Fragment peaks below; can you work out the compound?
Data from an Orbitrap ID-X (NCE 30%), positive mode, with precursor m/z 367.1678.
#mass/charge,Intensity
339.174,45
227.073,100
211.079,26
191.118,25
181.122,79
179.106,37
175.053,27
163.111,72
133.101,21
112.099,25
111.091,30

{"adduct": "[M+H]+", "neutral_mass": "366.1613", "precursor_ion": "C18H27N2O4S+", "fragments": "339.174 C17H27N2O3S+; 227.073 C11H15O3S+; 163.111 C11H15O+", "neutral_losses": "CO (carbon monoxide) to 339.174", "formula": "C18H26N2O4S", "rdbe": "7", "groups": "lactam, methoxy, sulfonamide, benzene ring, piperazine", "smiles": "COc1cc(C)c(S(=O)(=O)N2CCN(C3CC3)C(=O)C2)cc1C(C)C"}
